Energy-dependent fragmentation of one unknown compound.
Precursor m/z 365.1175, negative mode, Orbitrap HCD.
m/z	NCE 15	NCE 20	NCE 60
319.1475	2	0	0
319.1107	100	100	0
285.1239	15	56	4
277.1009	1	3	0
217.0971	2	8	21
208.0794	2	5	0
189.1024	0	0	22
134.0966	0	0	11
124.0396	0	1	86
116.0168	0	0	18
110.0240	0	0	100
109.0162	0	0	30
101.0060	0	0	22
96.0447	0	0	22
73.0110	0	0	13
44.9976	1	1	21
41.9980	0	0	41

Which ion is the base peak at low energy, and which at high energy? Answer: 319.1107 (C16H19N2O3S-) and 110.0240 (C5H4NO2-), respectively.
Adduct	[M+HCOO]-
Fragments	319.1107 C16H19N2O3S-, 285.1239 C16H17N2O3-, 217.0971 C12H13N2O2-, 189.1024 C11H13N2O-, 134.0966 C9H12N-, 124.0396 C6H6NO2-, 116.0168 C4H6NOS-, 110.0240 C5H4NO2-
Formula	C16H20N2O3S
Smiles	Cc1cc(C)c(NC(=O)CN2C(=O)CSC(C)C2=O)c(C)c1
